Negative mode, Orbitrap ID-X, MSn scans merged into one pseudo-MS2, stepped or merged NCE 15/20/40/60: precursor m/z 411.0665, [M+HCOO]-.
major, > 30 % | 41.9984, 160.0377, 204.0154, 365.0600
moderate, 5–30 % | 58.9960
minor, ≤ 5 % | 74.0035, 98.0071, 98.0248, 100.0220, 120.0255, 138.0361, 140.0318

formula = C14H17F3N2O2S2
precursor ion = C15H18F3N2O4S2-
smiles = c1cc(C(F)(F)F)ccc1NC(=O)NCC1(O)CSCCSC1
